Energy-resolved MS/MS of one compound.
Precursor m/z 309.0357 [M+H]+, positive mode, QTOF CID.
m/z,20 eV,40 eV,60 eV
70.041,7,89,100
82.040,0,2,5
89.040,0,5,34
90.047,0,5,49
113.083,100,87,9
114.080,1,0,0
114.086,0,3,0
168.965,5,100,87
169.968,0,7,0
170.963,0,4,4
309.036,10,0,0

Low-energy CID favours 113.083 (C4H9N4+), whereas high-energy CID favours 70.041 (C2H4N3+).
Neutral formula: C12H13BrN4O
Best-matching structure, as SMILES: CN(Cc1nnc[nH]1)C(=O)Cc1cccc(Br)c1
